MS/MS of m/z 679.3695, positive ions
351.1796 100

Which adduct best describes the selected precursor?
[2M+Na]+
Formula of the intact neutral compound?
C18H24N4O2
Write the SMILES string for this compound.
CC1(C)CN(C(=O)NCCc2ccn(-c3ccccc3)n2)CCO1
Instrument:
Bruker timsTOF Pro 2
Energy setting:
40 eV
CCS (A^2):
251.6
